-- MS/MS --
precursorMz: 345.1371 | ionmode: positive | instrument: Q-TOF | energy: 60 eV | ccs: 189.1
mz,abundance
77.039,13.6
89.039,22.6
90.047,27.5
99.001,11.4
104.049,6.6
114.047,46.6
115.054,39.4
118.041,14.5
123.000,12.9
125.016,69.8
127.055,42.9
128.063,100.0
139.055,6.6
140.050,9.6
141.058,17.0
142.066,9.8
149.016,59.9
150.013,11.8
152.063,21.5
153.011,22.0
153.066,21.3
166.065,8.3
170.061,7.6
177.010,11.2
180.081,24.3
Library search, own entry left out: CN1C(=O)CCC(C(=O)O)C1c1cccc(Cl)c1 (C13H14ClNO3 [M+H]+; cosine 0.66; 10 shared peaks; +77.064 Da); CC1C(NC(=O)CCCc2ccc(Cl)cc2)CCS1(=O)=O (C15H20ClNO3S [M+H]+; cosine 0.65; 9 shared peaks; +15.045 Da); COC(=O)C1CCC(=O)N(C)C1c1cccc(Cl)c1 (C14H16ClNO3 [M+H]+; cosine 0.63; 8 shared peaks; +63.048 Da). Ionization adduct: [M+H]+. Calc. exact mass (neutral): 344.1292. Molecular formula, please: C19H21ClN2O2. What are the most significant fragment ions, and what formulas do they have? 180.081 C13H10N+, 125.016 C7H6Cl+, 90.047 C7H6+. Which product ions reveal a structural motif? 125.016 = chlorobenzyl, 77.039 = phenyl. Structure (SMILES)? C#CCN(CC#C)C(=O)c1cc(CNC(=O)C(C)(C)C)ccc1Cl.
